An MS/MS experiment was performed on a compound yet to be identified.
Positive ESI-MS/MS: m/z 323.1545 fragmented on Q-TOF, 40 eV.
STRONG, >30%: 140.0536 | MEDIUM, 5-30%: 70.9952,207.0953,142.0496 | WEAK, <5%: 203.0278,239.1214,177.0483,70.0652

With [M+H]+ as the ion type, we get M = 323.1545 - 1.0073 = 322.1472.
Of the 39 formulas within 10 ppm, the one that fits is C15H22N4O2S (+2.7 ppm, RDBE 7).
Interpreting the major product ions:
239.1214 C12H19N2OS+, loss of C3H4N2O
207.0953 C11H15N2S+, loss of C4H8N2O2
140.0536 C7H10NS+, loss of C8H13N3O2
Fragmentation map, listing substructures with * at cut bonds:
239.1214 *C1CC(OC)CN1Cc1csc(C(C)C)n1
207.0953 *C1CC(*)N(Cc2csc(C(C)C)n2)C1
140.0536 *Cc1csc(C(C)C)n1
Taken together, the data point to COC1CC(c2nc(C)no2)N(Cc2csc(C(C)C)n2)C1 (C15H22N4O2S).
